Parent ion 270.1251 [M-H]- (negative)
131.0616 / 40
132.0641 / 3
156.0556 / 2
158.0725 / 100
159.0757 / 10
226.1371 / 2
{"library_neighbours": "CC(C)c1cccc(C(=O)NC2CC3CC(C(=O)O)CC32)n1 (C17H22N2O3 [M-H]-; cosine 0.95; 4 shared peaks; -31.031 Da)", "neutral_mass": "271.1321", "formula": "C15H17N3O2", "groups": "carboxylic acid; benzene ring; pyrimidine", "smiles": "C1CCC(C(=O)O)C1Nc1ncnc2ccc(C)cc12", "instrument": "Bruker timsTOF Pro 2", "collision_energy": "40 eV", "ccs": "167.6"}
